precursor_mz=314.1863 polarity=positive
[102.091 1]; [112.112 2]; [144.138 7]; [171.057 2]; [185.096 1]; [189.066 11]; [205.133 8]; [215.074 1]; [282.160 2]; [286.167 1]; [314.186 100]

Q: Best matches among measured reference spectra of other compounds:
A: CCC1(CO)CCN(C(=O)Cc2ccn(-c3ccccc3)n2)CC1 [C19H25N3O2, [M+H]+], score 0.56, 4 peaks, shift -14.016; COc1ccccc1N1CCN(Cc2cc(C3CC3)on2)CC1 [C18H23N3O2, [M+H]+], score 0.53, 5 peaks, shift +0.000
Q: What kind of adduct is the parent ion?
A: [M+H]+
Q: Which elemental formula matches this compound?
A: C18H23N3O2
Q: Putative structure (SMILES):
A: COCCC1CCN(C(=O)c2cc(-c3ccccc3)n[nH]2)CC1
Q: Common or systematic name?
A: 4-(2-METHOXYETHYL)-1-(3-PHENYL-1H-PYRAZOLE-5-CARBONYL)PIPERIDINE
Q: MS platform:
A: Orbitrap ID-X
Q: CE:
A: NCE 20
